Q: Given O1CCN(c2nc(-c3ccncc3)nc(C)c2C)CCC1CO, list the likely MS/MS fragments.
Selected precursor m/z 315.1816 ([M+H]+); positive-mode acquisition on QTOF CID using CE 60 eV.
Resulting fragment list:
Large, > 30 %:
105.045 [C6H5N2+]	143.061 [C9H7N2+]	184.087 [C11H10N3+]	185.093	186.102 [C11H12N3+]	199.103	211.098 [C12H11N4+]	213.114 [C12H13N4+]	225.114 [C13H13N4+]	227.129 [C13H15N4+]
Medium, 5–30 %:
80.050 [C5H6N+]	82.065 [C5H8N+]	97.076	106.065	145.076 [C9H9N2+]	159.092 [C10H11N2+]	170.072 [C10H8N3+]	172.087 [C10H10N3+]	239.129 [C14H15N4+]
CCS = 179.7
